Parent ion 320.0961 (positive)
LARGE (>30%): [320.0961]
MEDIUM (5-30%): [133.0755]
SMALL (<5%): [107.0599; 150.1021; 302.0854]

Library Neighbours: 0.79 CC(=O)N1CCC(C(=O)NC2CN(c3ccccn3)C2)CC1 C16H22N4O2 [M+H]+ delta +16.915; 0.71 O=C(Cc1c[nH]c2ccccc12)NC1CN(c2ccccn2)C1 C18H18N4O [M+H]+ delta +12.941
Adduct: [M+H]+
Neutral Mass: 319.0888
Formula: C16H15ClFN3O
Groups: amide, benzene ring, pyridine, aryl fluoride, aryl chloride
Smiles: C(C(=O)NC1CN(c2ccccn2)C1)c1c(F)cccc1Cl
Name: 2-(2-chloro-6-fluorophenyl)-N-[1-(pyridin-2-yl)azetidin-3-yl]acetamide
Instrument: Orbitrap ID-X
Collision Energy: NCE 20%
